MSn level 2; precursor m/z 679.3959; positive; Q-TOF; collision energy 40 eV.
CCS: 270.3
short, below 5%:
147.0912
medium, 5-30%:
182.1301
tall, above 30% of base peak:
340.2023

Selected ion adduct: [2M+H]+
Neutral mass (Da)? 339.1947
Chemical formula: C20H25N3O2
Which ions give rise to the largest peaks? 340.2023 C20H26N3O2+; 182.1301 C9H16N3O+
Which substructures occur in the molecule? amide, alcohol, benzene ring, pyrrolidine, pyrazole
Proposed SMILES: Cn1cc(C2CN(C(=O)CCC=Cc3ccccc3)CC2CO)cn1
